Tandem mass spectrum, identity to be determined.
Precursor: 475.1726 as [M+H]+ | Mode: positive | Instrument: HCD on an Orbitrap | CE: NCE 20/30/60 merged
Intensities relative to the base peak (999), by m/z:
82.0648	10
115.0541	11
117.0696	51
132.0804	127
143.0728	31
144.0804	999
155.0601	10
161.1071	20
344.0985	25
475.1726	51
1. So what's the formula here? C24H30N2O4S2
2. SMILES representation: CC(C)(C)c1ccc(S(=O)(=O)C2CS(=O)(=O)CC2NCCc2c[nH]c3ccccc23)cc1
